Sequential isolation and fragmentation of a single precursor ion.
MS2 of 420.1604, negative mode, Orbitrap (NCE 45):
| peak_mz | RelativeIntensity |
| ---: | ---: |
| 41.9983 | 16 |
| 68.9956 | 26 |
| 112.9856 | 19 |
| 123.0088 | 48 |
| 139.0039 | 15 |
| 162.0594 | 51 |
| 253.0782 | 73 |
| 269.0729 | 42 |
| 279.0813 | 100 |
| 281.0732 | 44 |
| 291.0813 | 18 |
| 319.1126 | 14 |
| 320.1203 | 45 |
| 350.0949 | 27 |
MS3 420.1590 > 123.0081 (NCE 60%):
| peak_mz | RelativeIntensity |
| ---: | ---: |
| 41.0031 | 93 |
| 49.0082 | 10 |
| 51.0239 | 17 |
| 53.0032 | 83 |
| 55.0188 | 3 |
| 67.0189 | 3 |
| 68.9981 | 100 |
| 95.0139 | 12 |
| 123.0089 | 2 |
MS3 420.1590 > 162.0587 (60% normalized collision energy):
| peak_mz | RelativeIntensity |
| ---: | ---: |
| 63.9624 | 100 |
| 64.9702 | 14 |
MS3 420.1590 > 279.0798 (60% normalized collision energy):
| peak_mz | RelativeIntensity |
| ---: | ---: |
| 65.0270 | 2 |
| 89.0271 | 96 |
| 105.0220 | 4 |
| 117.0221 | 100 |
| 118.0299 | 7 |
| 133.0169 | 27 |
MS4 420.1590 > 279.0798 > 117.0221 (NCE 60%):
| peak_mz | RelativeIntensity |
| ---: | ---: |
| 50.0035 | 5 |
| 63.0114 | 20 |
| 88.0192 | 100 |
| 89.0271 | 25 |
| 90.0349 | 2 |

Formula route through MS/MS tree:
C20H26N3O5S- -(C14H14N2O3)-> C6H12NO2S-
C20H26N3O5S- -(C7H11NO2)-> C13H15N2O3S-
- Which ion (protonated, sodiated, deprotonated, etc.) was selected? [M-H]-
- Top-ranked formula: C20H27N3O5S
- Enter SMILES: CCc1noc(NC(C)=O)c1-c1ccc(OC)c(S(=O)(=O)N2CCC(C)CC2)c1
- What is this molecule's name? N-(3-ETHYL-4-{4-METHOXY-3-[(4-METHYLPIPERIDIN-1-YL)SULFONYL]PHENYL}-1,2-OXAZOL-5-YL)ACETAMIDE
